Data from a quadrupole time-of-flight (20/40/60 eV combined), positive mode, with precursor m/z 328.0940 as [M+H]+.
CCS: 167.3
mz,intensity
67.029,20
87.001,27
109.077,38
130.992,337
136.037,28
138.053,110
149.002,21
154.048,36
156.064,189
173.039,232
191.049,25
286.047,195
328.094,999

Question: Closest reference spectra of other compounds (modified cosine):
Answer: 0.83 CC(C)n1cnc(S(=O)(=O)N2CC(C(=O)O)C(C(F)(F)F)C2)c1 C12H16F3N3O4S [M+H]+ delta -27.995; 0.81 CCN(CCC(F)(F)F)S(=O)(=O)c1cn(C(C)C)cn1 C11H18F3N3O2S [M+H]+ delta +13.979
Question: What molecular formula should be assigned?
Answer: C11H16F3N3O3S
Question: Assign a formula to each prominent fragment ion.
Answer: 286.047 C8H11F3N3O3S+, 156.064 C5H9F3NO+, 154.048 C5H7F3NO+, 138.053 C5H7F3N+, 109.077 C6H9N2+
Question: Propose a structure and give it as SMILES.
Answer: C1(O)(C(F)(F)F)CCN(S(=O)(=O)c2cn(C(C)C)cn2)C1
Question: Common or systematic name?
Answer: 1-{[1-(propan-2-yl)-1H-imidazol-4-yl]sulfonyl}-3-(trifluoromethyl)pyrrolidin-3-ol
